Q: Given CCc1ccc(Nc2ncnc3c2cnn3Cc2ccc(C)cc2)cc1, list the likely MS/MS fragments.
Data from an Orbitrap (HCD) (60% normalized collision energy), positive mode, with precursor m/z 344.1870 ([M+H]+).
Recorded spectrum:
30-100%: 240.1244 [C13H14N5+] 105.0694 [C8H9+]. 5-30%: 225.1007 [C12H11N5+] 212.0931 [C11H10N5+] 210.0773 [C11H8N5+]. 0-5%: 79.0537 [C6H7+] 147.0908 183.0791 223.0978 [C13H11N4+] 103.0539 [C8H7+].
